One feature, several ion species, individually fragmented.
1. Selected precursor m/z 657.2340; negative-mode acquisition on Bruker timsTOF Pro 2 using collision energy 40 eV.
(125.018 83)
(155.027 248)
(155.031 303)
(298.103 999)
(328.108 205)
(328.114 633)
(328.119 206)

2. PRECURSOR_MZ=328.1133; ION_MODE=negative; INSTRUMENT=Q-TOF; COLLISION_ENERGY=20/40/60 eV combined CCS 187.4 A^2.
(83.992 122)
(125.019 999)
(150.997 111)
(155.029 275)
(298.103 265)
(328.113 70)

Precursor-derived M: 329.1206 from 657.2340 as [2M-H]-, 329.1206 from 328.1133 as [M-H]-.
What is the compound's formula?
C17H19N3O2S
Major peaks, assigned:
from the [M-H]- precursor, 298.103 C16H16N3OS-, 155.029 C6H7N2OS-, 150.997 C6H3N2OS-, 125.019 C5H5N2S-, 83.992 C3H2NS-
Tentative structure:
O=C(Nc1nc2c(s1)COCC2)NC(c1ccccc1)C1CC1
